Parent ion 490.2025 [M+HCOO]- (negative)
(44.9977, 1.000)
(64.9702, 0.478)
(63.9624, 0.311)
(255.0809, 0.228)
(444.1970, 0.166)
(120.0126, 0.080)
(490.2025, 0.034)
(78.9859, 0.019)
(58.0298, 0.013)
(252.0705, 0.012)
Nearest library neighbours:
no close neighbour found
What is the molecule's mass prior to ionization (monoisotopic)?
445.2035
Formulas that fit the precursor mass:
C15H33ClFN7O3S (+1.1 ppm), C23H31N3O4S (+1.7 ppm), C25H29F2NO4 (-4.9 ppm); 70 CHNOPSFCl formulas within 5 ppm
What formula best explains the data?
C23H31N3O4S
Major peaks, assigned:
444.1970 C23H30N3O4S-; 255.0809 C11H15N2O3S-; 120.0126 C3H6NO2S-; 64.9702 HO2S-; 63.9624 O2S-
Which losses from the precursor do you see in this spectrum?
CH2O2 (formic acid from the adduct) to 444.1970
Identify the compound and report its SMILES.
COc1ccccc1N1CCN(S(=O)(=O)CCNC(=O)CCCc2ccccc2)CC1
MS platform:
Orbitrap ID-X, MSn scans merged into one pseudo-MS2
Which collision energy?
stepped or merged NCE 15/20/40/60
